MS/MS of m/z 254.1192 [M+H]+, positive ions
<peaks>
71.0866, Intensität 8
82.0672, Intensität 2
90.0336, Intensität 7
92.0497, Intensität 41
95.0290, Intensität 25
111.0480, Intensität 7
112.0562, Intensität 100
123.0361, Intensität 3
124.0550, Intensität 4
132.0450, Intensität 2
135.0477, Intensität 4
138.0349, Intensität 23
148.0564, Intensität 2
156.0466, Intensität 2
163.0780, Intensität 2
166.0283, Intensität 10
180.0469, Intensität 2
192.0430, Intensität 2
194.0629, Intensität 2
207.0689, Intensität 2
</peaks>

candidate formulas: C13H16FNO3 (+2.0 ppm), C16H15NO2 (+6.5 ppm), C11H13F2N5 (-7.8 ppm), C6H19N7S2 (-9.5 ppm), C11H16ClN5 (+9.9 ppm); 16 CHNOPSFCl formulas within 10 ppm
formula: C13H16FNO3
rdbe: 6
smiles: c1cc(NC(=O)C(CC)CC)c(F)cc1C(=O)O
instrument: Bruker timsTOF Pro 2
collision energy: 40 eV
ccs: 156.9
